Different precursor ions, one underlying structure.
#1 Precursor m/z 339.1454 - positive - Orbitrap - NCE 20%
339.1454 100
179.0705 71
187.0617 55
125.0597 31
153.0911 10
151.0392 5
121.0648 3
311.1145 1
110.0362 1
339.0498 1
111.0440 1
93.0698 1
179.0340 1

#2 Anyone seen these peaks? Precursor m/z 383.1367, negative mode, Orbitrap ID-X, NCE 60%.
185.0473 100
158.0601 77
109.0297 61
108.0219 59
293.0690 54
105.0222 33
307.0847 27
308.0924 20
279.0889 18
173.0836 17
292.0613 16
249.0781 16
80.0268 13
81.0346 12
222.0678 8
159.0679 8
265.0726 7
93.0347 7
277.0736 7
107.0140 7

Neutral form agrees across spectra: 338.1381 from 339.1454 as [M+H]+; 338.1385 from 383.1367 as [M+HCOO]-.
1. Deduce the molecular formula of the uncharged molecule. C18H18N4O3
2. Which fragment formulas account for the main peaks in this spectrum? from the [M+H]+ precursor, 187.0617 C9H7N4O+, 179.0705 C10H11O3+, 153.0911 C9H13O2+, 151.0392 C8H7O3+, 125.0597 C7H9O2+
3. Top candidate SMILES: CCOc1ccc(C(=O)Nc2cccc(-c3ncn[nH]3)c2)cc1OC
